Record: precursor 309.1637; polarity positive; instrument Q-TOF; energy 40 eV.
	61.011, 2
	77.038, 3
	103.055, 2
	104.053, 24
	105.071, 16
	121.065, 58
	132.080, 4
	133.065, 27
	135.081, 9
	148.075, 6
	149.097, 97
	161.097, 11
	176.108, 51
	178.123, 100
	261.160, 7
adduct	[M+H]+
neutral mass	308.1558
candidate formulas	C16H24N2O2S (+1.9 ppm), C8H20F4N6O2 (-6.4 ppm), C14H23F3N2S (+9.8 ppm); 28 CHNOPSFCl formulas within 10 ppm
formula	C16H24N2O2S
precursor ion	C16H25N2O2S+
rdbe	6
smiles	CCOc1ccc2c(c1)CN(C(=O)C(N)CCSC)CC2
name	2-amino-1-(7-ethoxy-1,2,3,4-tetrahydroisoquinolin-2-yl)-4-(methylsulfanyl)butan-1-one
